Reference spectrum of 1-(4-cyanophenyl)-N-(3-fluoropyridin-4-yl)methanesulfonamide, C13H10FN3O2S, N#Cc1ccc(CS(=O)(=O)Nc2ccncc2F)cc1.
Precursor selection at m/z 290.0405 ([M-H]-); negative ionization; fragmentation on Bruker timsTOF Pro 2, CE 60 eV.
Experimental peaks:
strong (>30%): 65.015 89.014 [C5HN2-] 110.029
medium (5-30%): 64.007 90.022 [C5H2N2-] 102.035 [C7H4N-] 109.021 [C5H2FN2-]
weak (<5%): 63.011 96.026 [C5H3FN-]
